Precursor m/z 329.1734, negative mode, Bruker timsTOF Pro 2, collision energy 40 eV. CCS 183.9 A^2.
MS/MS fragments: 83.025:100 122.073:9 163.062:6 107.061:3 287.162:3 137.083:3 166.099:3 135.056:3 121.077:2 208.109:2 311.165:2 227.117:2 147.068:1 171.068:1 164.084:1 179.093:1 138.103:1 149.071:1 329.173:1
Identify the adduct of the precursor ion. [M-H]-. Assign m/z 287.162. C14H19N6O-. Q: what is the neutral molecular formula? C16H22N6O2. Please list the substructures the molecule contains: urea, pyrimidine. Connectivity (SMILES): CCc1ncc(NC(=O)N2CCCCCC2c2noc(C)n2)cn1. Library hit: N-(2-ethylpyrimidin-5-yl)-2-(5-methyl-1,2,4-oxadiazol-3-yl)azepane-1-carboxamide.
